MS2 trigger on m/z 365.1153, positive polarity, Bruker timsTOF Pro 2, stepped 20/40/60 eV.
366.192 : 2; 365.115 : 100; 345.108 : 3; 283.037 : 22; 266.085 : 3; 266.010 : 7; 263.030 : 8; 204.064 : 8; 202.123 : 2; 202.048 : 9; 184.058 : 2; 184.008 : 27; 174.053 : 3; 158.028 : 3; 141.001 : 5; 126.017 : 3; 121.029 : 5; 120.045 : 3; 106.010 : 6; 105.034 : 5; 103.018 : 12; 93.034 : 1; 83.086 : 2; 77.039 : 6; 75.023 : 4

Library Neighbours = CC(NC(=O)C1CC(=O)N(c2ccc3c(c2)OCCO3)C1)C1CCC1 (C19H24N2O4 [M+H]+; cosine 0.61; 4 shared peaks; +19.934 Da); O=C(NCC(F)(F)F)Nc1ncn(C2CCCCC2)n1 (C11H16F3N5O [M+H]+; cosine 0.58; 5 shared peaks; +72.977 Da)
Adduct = [M+H]+
Formula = C15H19F3N2O3S
Fragments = 283.037 C9H10F3N2O3S+, 184.008 C7H6NO3S+, 103.018 C7H3O+
Diagnostic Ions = 77.039 = phenyl
Groups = amide; sulfonamide; benzene ring; trifluoromethyl
Smiles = O=C(NCC(F)(F)F)c1ccc(S(=O)(=O)NC2CCCCC2)cc1
